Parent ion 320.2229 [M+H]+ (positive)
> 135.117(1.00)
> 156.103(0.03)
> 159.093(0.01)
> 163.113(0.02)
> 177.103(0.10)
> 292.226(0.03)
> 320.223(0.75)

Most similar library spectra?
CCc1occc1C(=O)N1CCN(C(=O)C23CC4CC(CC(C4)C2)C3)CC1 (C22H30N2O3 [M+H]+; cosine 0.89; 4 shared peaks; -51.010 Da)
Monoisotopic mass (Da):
319.2147
Which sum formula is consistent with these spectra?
C19H29NO3
Interpreted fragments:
135.117 C10H15+
Loss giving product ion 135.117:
C9H15NO3
Give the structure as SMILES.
CCOC(=O)C1CCN(C(=O)C23CC4CC(CC(C4)C2)C3)CC1
Instrument:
Bruker timsTOF Pro 2
Collision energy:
20 eV
Collision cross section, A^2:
180.5
